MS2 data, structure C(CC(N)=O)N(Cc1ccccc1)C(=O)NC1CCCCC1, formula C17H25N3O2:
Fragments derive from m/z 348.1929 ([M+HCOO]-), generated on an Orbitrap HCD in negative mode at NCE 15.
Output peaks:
44.998 100
231.150 18
302.188 6
